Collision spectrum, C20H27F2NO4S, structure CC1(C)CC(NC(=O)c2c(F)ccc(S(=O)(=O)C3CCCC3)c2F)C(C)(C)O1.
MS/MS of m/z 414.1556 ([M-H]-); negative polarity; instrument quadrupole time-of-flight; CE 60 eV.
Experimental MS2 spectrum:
112.013;100 (C6H2F2-), 245.048;12
Ion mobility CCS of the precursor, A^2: 214.7
